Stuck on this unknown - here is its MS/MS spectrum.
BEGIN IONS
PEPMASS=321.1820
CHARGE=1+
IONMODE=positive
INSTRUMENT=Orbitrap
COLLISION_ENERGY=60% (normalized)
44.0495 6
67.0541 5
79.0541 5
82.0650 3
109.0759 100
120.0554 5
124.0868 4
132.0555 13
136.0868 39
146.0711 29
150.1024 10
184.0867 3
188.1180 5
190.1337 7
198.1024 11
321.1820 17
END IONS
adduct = [M+H]+
formula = C18H20N6
smiles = c1(N2CC3CN(c4ncnc(C)c4C)CC3C2)cccc(C#N)n1
